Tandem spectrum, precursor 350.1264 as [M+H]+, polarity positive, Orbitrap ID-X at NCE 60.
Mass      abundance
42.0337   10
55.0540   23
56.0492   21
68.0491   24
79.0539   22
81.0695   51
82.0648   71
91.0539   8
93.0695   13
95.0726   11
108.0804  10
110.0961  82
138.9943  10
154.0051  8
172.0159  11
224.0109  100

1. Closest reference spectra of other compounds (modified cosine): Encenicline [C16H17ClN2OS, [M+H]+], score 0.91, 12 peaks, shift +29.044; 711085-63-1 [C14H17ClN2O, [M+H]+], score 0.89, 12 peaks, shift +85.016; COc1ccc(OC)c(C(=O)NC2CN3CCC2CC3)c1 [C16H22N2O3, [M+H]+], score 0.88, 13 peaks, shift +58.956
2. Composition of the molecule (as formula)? C17H20ClN3O3
3. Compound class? Organoheterocyclic compounds > Benzoxazines > Benzoxazinones
4. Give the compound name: Azasetron
5. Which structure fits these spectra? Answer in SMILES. CN1C(=O)COc2c(C(=O)NC3CN4CCC3CC4)cc(Cl)cc21
